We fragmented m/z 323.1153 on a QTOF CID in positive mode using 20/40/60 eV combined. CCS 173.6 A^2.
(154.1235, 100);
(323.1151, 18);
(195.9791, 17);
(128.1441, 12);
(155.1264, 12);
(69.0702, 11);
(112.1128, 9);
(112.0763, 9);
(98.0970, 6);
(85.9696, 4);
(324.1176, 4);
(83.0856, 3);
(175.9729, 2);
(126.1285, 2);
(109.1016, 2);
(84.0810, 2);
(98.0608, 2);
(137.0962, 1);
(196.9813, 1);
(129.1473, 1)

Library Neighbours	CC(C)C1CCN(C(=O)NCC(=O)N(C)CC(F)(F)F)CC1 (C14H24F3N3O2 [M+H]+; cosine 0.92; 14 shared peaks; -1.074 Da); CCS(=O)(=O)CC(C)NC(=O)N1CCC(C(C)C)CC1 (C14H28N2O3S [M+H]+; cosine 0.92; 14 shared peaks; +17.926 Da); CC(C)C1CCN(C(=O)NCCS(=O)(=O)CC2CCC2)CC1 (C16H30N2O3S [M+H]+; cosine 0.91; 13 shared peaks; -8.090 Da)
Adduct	[M+H]+
Formula	C12H17F3N4OS
Fragments	195.9791 C4HF3N3OS+, 154.1235 C9H16NO+, 128.1441 C8H18N+, 112.1128 C7H14N+, 69.0702 C5H9+
Rdbe	5
Groups	urea; piperidine; trifluoromethyl
Name	4-(propan-2-yl)-N-[5-(trifluoromethyl)-1,3,4-thiadiazol-2-yl]piperidine-1-carboxamide
Smiles	FC(F)(F)c1nnc(NC(=O)N2CCC(C(C)C)CC2)s1
